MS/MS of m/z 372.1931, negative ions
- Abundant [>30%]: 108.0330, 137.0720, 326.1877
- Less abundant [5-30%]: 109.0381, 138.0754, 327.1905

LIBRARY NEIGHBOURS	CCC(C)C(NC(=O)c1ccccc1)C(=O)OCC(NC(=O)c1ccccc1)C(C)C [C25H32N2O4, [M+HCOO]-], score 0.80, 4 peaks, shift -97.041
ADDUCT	[M+HCOO]-
CANDIDATE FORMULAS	C19H25N3O2 (+0.7 ppm), C13H27F2N3O4 (-6.3 ppm), C11H30ClN7S (-7.0 ppm); 27 CHNOPSFCl formulas within 10 ppm
FORMULA	C19H25N3O2
FRAGMENTS	326.1877 C19H24N3O2-, 137.0720 C7H9N2O-, 108.0330 C5H4N2O-
GROUPS	urea; benzene ring; pyridine
SMILES	CCn1cc(NC(=O)NC(C)(C)CCc2ccccc2)ccc1=O
INSTRUMENT	Bruker timsTOF Pro 2
COLLISION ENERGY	20/40/60 eV combined
CCS	198.9
